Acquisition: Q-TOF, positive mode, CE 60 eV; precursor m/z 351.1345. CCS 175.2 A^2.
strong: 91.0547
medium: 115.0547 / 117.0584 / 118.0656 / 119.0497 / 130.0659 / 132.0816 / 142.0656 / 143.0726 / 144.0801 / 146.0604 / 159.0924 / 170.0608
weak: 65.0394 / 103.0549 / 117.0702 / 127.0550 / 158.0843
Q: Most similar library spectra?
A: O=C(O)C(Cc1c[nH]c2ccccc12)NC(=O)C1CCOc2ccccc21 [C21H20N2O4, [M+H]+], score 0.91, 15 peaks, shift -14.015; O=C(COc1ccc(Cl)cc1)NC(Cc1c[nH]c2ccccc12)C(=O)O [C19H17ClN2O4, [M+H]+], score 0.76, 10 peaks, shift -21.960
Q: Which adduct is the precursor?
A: [M+H]+
Q: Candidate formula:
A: C20H18N2O4
Q: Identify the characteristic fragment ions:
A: 130.0659 = indolylmethyl (quinolinium), 91.0547 = benzyl/tropylium
Q: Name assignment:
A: 2-[(2,3-dihydro-1-benzofuran-3-yl)formamido]-3-(1H-indol-3-yl)propanoic acid
Q: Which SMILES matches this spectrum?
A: O=C(O)C(Cc1c[nH]c2ccccc12)NC(=O)C1COc2ccccc21
